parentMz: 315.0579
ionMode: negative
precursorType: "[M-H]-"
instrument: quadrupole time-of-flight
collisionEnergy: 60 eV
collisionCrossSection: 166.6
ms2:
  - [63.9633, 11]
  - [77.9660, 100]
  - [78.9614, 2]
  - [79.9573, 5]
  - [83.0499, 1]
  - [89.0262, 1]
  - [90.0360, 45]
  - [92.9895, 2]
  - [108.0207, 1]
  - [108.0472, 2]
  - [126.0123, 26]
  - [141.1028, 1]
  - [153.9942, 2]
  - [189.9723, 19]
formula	C13H17ClN2O3S
smiles	CNC(=O)C1(NS(=O)(=O)c2ccccc2Cl)CCCC1
name	1-(2-chlorobenzenesulfonamido)-N-methylcyclopentane-1-carboxamide
